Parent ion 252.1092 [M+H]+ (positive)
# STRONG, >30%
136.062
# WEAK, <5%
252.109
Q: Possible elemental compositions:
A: C10H13N5O3 (+0.3 ppm), C8H15F2N5S (+1.2 ppm), C10H21NO2S2 (+2.2 ppm), C7H14FN5O4 (-4.2 ppm)
Q: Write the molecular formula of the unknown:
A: C10H13N5O3
Q: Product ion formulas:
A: 136.062 C5H6N5+
Q: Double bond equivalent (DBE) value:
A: 7
Q: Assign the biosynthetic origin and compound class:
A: Carbohydrates / Nucleosides / Purine nucleos(t)ides
Q: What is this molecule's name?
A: Cordycepin
Q: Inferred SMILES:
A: Nc1ncnc2c1ncn2C1OC(CO)CC1O
Q: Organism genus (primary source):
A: Cordyceps
Q: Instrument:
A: Orbitrap ID-X
Q: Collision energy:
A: 20% (normalized)
